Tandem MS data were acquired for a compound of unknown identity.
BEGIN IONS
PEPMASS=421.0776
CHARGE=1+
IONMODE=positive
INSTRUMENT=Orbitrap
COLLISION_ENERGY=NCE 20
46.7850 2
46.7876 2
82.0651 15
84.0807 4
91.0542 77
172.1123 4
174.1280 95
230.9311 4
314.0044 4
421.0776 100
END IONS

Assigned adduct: [M+H]+. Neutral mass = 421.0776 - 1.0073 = 420.0703 Da.
The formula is C19H21IN2O (+1.1 ppm, RDBE 10).
Key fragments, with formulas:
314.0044 C12H13INO+, loss of C7H9N
230.9311 C7H4IO+, loss of C12H18N2
174.1280 C12H16N+, loss of C7H6INO
172.1123 C12H14N+, loss of C7H8INO
91.0542 C7H7+, loss of C12H15IN2O; benzyl/tropylium
84.0807 C5H10N+, loss of C14H12INO; tetrahydropyridinium (piperidine type)
82.0651 C5H8N+, loss of C14H14INO
Is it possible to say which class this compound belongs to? Piperidines / Benzylpiperidines
Hit: 4-IBP, C19H21IN2O, O=C(NC1CCN(Cc2ccccc2)CC1)c1ccc(I)cc1
Remember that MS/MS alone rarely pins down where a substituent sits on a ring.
